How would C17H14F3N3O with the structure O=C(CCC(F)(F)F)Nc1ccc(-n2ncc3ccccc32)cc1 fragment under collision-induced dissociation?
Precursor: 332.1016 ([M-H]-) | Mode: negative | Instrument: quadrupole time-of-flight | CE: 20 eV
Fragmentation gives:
+++ (30-100%): 312.0962; 292.0898; 272.0831 | ++ (5-30%): 332.1037; 244.0886; 218.0727
CCS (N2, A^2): 180.4
